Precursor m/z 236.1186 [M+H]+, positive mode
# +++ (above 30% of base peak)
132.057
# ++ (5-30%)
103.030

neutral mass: 235.1109
candidate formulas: C15H13N3 (+1.6 ppm), C7H14F5N3 (+2.3 ppm), C7H17N5O2S (+4.4 ppm); 6 CHNOPSFCl formulas within 10 ppm
formula: C15H13N3
fragments: 132.057 C7H6N3+; 103.030 C6H3N2+
groups: nitrile; benzene ring; pyridine
smiles: c1(C2CCN2c2ccc(C#N)cn2)ccccc1
instrument: Bruker timsTOF Pro 2
collision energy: 20 eV
ccs: 154.1
